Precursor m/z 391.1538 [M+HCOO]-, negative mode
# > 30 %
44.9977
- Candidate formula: C16H19FN6O2
- Contained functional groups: amide, benzene ring, pyrrolidine, aryl fluoride
- Output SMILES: Cc1nnnn1-c1ccc(C(=O)N2CCCC2C(=O)N(C)C)c(F)c1
- Instrument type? Orbitrap ID-X
- Which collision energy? 60% (normalized)
